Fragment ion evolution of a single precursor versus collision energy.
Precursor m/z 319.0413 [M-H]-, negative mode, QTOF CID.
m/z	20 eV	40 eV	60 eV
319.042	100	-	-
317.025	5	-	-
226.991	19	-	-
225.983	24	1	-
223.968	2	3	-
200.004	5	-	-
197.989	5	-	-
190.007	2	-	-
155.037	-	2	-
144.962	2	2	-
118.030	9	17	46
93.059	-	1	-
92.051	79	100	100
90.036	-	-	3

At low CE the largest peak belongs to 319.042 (C16H13Cl2N2O-); by high CE, 92.051 (C6H6N-) is largest.
FRAGMENTS: 226.991 C10H7Cl2NO-; 225.983 C10H6Cl2NO-; 118.030 C7H4NO-; 92.051 C6H6N-
FORMULA: C16H14Cl2N2O
SMILES: O=C(Cc1cccnc1)NC1(c2ccc(Cl)c(Cl)c2)CC1
